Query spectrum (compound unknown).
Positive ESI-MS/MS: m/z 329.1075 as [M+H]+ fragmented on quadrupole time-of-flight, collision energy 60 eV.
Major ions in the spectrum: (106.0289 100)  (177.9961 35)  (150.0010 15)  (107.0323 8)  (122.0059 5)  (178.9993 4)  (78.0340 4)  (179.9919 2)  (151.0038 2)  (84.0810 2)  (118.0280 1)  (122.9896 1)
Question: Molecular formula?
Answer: C16H16N4O2S
Question: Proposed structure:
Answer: O=C(c1csc(-c2ccco2)n1)N1CCCC(n2cccn2)C1
